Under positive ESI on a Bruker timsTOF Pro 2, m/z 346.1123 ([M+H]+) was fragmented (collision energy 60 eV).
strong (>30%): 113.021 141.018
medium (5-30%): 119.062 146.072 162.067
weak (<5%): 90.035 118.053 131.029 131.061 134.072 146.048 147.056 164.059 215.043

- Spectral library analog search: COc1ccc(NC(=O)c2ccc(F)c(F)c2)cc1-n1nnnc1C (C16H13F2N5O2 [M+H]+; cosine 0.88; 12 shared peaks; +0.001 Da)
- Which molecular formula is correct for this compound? C16H13F2N5O2
- formula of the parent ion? C16H14F2N5O2+
- Output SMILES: COc1ccc(NC(=O)c2cc(F)cc(F)c2)cc1-n1nnnc1C
